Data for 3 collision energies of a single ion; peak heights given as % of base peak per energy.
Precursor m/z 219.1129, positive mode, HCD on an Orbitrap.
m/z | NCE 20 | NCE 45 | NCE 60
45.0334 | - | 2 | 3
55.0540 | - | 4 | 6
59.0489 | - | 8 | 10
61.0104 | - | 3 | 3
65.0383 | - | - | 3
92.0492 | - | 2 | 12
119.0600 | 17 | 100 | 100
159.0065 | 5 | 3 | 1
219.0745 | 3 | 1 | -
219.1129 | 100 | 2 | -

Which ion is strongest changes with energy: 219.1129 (C12H15N2O2+) at the low end, 119.0600 (C7H7N2+) at the high end.
Q: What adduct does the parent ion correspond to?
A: [M+H]+
Q: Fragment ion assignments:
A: 119.0600 C7H7N2+
Q: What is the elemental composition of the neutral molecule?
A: C12H14N2O2
Q: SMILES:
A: C(=O)(O)C(C(C)C)n1cnc2ccccc21
